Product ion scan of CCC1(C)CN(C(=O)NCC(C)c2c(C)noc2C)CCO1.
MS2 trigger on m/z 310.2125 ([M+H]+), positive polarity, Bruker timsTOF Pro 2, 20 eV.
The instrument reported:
Abundant	130.1230 [C7H16NO+] 310.2129 [C16H28N3O3+]
Less abundant	138.0916 [C8H12NO+] 155.1181 [C8H15N2O+] 156.1025 [C8H14NO2+] 181.0976 [C9H13N2O2+] 242.1500 [C11H20N3O3+]
Collision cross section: 173.4
